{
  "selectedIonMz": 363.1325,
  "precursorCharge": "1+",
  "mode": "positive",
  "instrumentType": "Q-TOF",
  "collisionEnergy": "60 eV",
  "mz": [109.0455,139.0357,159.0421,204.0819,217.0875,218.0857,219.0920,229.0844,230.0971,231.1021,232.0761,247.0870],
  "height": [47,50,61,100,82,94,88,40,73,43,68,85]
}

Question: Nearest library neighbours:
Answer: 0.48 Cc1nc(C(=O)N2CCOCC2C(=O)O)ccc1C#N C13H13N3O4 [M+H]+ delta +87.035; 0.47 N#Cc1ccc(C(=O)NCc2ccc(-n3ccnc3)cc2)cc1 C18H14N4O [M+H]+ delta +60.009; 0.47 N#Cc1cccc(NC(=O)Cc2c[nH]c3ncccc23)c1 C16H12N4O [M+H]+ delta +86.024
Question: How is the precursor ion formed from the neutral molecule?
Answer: [M+H]+
Question: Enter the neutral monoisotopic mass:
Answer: 362.1242
Question: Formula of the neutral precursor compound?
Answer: C19H17F3N2O2
Question: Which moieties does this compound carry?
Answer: amide, benzene ring, trifluoromethyl
Question: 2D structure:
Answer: NC(=O)c1cccc2c1CCCN2C(=O)Cc1ccccc1C(F)(F)F
